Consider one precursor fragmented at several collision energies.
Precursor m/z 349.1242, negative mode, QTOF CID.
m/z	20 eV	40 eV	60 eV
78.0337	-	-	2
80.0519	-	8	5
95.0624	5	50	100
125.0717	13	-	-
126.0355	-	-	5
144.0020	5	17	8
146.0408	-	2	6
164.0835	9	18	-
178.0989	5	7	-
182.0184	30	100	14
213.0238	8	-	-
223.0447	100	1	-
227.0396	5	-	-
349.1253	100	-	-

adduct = [M-H]-
fragments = 223.0447 C11H9ClFN2-, 182.0184 C9H6ClFN-, 164.0835 C8H10N3O-, 144.0020 C6H4ClFN-, 125.0717 C6H9N2O-
formula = C17H20ClFN4O
smiles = c1(Cl)ccc(N2CCN(C(=O)c3n[nH]c(C)c3C)C(C)C2)cc1F
name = 4-(4-chloro-3-fluorophenyl)-1-(4,5-dimethyl-1H-pyrazole-3-carbonyl)-2-methylpiperazine
